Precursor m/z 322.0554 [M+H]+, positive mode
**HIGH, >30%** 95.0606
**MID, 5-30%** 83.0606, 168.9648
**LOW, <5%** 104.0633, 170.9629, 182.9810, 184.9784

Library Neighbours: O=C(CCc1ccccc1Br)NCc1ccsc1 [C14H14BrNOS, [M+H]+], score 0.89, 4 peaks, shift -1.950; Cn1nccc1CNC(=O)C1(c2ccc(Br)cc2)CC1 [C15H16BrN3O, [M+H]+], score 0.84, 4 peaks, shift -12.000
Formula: C14H16BrN3O
Fragments: 168.9648 C7H6Br+; 95.0606 C5H7N2+; 83.0606 C4H7N2+
Smiles: c1(CCC(=O)NCc2ccnn2C)ccc(Br)cc1
Name: 3-(4-bromophenyl)-N-[(1-methyl-1H-pyrazol-5-yl)methyl]propanamide
Instrument: Bruker timsTOF Pro 2
Collision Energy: 40 eV
Ccs: 157.2
